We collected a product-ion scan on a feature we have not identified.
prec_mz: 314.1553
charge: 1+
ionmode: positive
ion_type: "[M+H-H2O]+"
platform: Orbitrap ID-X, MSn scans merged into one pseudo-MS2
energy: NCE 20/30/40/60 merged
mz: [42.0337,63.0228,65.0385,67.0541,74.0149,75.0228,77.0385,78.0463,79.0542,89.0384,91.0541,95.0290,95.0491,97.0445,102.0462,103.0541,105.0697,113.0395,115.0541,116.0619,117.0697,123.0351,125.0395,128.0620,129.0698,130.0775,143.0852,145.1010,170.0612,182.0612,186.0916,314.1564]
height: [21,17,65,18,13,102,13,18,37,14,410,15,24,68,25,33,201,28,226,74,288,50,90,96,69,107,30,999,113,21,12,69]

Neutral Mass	331.1584
Precursor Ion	C19H21FNO2+
Fragments	145.1010 C11H13+, 117.0697 C9H9+, 91.0541 C7H7+
Diagnostic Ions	91.0541 = benzyl/tropylium
Formula	C19H22FNO3
Rdbe	9
Groups	amide, alcohol, benzene ring, aryl fluoride
Smiles	CC(O)(CCc1ccccc1)CNC(=O)COc1ccc(F)cc1
